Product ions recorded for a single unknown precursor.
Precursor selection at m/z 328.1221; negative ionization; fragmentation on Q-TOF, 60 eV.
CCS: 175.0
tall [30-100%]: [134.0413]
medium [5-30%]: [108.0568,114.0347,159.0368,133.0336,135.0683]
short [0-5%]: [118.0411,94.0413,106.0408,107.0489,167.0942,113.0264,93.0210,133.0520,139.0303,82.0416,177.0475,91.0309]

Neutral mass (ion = [M-H]-): 328.1221 + 1.0073 = 329.1294 Da.
With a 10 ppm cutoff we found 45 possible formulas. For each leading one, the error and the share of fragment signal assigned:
C15H23NO5S -1.0 ppm, 100%
C13H17F2N5O3 -1.7 ppm, 99%
C16H16FN5O2 +1.7 ppm, 100%
C16H19N5OS -5.0 ppm, 100%
C14H15F4N5 +9.2 ppm, 100%
Tie-break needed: C16H16FN5O2 = C14H15F4N5 on fragment coverage. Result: C16H16FN5O2 (+1.7 ppm, RDBE 11).
Fragment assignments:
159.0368 C9H4FN2-, loss of C7H11N3O2
134.0413 C8H5FN-, loss of C8H10N4O2
133.0336 C8H4FN-, loss of C8H11N4O2
118.0411 C6H4N3-, loss of C10H11FN2O2
114.0347 C8H4N-, loss of C8H11FN4O2
108.0568 C5H6N3-, loss of C11H9FN2O2
94.0413 C4H4N3-, loss of C12H11FN2O2
Putative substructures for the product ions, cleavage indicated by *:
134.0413 *c1cc2c(F)cccc2[nH]1
133.0336 *c1cc2c(F)cccc2[nH]1
114.0347 *c1cc2c(*)cccc2[nH]1
94.0413 *CC(*)c1ncn[nH]1
The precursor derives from 4-fluoro-2-[(2S,4R)-4-methoxy-2-(1H-1,2,4-triazol-5-yl)pyrrolidine-1-carbonyl]-1H-indole (C16H16FN5O2), SMILES COC1CC(c2ncn[nH]2)N(C(=O)c2cc3c(F)cccc3[nH]2)C1.
